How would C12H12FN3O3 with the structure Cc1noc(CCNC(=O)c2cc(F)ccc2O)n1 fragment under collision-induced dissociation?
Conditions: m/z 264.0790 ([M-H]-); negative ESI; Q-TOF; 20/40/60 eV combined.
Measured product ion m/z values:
high (above 30% of base peak) at m/z 154.031.
mid (5-30%) at m/z 111.025; 136.021.
low (below 5%) at m/z 89.003; 91.018; 109.009.
